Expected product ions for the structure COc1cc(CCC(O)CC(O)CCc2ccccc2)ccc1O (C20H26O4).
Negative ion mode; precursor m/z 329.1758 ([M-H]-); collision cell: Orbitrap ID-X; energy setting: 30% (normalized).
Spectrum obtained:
mz = { 109.029, 135.045, 161.060, 179.071, 255.174, 299.164, 314.150, 329.174 };
intensity = { 46, 109, 46, 23, 100, 1000, 40, 160 };
ann = ["C6H5O2-", "C8H7O2-", "C10H9O2-", "C10H11O3-", "C18H23O-", "C19H23O3-", "C19H22O4-", "C20H25O4-"]
